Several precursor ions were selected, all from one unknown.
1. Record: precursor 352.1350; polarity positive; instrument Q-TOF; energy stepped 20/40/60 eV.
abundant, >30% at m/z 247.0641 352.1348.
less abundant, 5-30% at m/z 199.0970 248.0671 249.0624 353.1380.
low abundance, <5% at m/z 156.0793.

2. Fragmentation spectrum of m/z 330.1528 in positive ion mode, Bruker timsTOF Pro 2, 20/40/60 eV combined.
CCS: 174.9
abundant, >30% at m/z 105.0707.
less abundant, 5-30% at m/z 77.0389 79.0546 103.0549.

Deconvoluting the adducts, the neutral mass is 329.1458 from 352.1350 as [M+Na]+, 329.1455 from 330.1528 as [M+H]+.
1. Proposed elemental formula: C19H23NO2S
2. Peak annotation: from the [M+H]+ precursor, 105.0707 C8H9+, 103.0549 C8H7+, 79.0546 C6H7+, 77.0389 C6H5+
3. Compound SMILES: Cc1ccc(CS(=O)CC(=O)NCCc2ccccc2C)cc1
